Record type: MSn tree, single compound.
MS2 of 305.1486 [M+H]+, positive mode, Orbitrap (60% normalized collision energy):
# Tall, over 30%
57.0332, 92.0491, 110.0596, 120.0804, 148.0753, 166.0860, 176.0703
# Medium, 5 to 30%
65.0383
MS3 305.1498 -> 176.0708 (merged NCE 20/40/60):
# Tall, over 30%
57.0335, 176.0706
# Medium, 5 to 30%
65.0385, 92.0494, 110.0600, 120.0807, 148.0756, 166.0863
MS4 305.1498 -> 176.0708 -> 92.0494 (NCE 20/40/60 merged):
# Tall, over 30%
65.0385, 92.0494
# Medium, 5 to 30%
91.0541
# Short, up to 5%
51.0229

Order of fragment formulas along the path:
C16H21N2O4+ -(C6H11NO2)-> C10H10NO2+ -(C4H4O2)-> C6H6N+
Which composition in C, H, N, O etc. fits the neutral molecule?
C16H20N2O4
Putative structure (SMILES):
C(C)C(=O)Nc1cccc(C(=O)N2CCCC(C(=O)O)C2)c1
